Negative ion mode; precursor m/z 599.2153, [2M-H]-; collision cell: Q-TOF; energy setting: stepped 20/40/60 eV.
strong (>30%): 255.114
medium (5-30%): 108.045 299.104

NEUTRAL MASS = 300.1110
FORMULA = C16H16N2O4
FRAGMENTS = 299.104 C16H15N2O4-; 255.114 C15H15N2O2-; 108.045 C6H6NO-
RDBE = 10
SMILES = Cn1cc(C(=O)NC(C)(C(=O)O)c2ccccc2)ccc1=O
